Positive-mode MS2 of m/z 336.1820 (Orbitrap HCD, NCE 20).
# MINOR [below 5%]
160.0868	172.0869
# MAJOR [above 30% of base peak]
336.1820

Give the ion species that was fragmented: [M+H]+
Neutral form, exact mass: 335.1746
Identify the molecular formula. C19H21N5O
Write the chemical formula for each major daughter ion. 172.0869 C10H10N3+; 160.0868 C9H10N3+
SMILES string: CN(C)c1cccc(C(=O)NCc2cc(-c3cccnc3)nn2C)c1
